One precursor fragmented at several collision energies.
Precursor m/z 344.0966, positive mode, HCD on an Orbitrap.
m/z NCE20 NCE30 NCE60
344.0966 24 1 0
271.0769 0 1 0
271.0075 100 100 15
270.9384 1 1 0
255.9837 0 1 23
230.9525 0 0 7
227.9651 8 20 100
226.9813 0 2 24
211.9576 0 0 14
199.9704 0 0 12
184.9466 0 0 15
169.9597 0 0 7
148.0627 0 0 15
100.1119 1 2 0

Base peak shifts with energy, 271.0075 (C10H12BrN2O2+) first, then 227.9651 (C8H7BrNO2+) at the top of the ramp.
{"adduct": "[M+H]+", "fragments": "271.0075 C10H12BrN2O2+, 255.9837 C9H9BrN2O2+, 227.9651 C8H7BrNO2+, 226.9813 C8H8BrN2O+, 211.9576 C7H5BrN2O+, 199.9704 C7H7BrNO+, 184.9466 C6H4BrNO+, 148.0627 C8H8N2O+", "formula": "C14H22BrN3O2", "smiles": "CCN(CC)CCNC(=O)c1cc(Br)c(N)cc1OC", "name": "bromopride"}
